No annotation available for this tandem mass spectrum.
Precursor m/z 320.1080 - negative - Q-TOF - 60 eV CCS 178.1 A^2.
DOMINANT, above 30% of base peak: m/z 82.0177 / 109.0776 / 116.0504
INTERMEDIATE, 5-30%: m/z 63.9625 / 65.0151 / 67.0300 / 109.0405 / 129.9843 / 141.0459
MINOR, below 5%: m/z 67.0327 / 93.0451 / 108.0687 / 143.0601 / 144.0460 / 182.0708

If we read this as [M-H]-, the neutral should be 320.1080 + 1.0073 = 321.1153 Da.
10 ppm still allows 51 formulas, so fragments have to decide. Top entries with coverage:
C15H19N3O3S +1.8 ppm, 100%
C12H20FN3O4S -1.8 ppm, 96%
C13H24NO4PS -3.4 ppm, 96%
Given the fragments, C15H19N3O3S is the most plausible formula (+1.8 ppm; RDBE 8).
Peak-by-peak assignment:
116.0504 C8H6N-, loss of C7H12N2O3S
109.0776 C6H9N2-, loss of C9H9NO3S
67.0300 C3H3N2-, loss of C12H15NO3S
65.0151 C3HN2-, loss of C12H17NO3S
63.9625 O2S-, loss of C15H18N3O
Here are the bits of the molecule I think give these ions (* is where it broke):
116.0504 *C=Cc1ccccc1N*
109.0776 *c1cn(C(C)C)cn1
67.0300 *c1cn(*)cn1
65.0151 *c1cn(*)cn1
Output: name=N-[2-(3-hydroxyprop-1-en-1-yl)phenyl]-1-(propan-2-yl)-1H-imidazole-4-sulfonamide; formula=C15H19N3O3S; smiles=c1cccc(C=CCO)c1NS(=O)(=O)c1cn(C(C)C)cn1
Similar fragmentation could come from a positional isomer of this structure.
